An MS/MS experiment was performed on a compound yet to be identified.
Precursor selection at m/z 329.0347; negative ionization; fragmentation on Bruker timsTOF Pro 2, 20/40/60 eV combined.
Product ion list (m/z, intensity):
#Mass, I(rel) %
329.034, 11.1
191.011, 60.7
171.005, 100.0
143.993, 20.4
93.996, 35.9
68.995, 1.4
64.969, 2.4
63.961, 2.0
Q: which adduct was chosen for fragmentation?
[M-H]-
Formula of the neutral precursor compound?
C11H14ClF3N2O2S
Known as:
{[2-(4-chlorophenyl)ethyl](methyl)sulfamoyl}(2,2,2-trifluoroethyl)amine
Molecular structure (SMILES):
CN(CCc1ccc(Cl)cc1)S(=O)(=O)NCC(F)(F)F
